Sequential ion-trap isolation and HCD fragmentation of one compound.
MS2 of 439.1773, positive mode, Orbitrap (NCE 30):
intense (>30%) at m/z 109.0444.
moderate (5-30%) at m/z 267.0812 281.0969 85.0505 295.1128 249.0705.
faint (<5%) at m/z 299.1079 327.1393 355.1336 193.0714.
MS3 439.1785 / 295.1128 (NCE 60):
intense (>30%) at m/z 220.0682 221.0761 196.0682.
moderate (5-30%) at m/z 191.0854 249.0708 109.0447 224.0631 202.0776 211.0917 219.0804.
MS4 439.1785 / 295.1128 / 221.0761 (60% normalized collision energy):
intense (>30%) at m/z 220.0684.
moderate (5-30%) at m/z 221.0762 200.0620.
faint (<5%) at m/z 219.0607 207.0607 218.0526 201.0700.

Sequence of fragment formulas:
C23H24FN4O4+, minus C4H8N4O2 gives C19H16FO2+, minus C3H6O2 gives C16H10F+
Precursor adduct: [M+H]+
Formula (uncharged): C23H23FN4O4
Identify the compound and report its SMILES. c1ccc(F)c(COc2ccc(C3C(C(=O)OC)=C(C)Nc4ncnn43)cc2OCC)c1
